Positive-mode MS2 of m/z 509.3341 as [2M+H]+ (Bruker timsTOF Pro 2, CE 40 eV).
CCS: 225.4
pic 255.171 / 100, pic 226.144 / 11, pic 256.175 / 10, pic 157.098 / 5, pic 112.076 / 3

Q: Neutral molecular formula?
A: C13H22N2O3
Q: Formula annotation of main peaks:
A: 255.171 C13H23N2O3+; 226.144 C12H20NO3+; 157.098 C7H13N2O2+
Q: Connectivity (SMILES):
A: CC1(C(=O)NC2CCCOCC2)CCC(=O)NC1
